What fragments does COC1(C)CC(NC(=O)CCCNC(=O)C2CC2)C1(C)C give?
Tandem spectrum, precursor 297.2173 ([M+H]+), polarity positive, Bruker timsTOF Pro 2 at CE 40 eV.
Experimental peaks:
peak(67.0545, 14) "C5H7+"
peak(69.0339, 33) "C4H5O+"
peak(85.0760, 5) "C4H9N2+"
peak(86.0602, 28) "C4H8NO+"
peak(93.0705, 9) "C7H9+"
peak(95.0861, 100) "C7H11+"
peak(127.1128, 16) "C8H15O+"
peak(212.1656, 5) "C12H22NO2+"
Collision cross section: 179.6
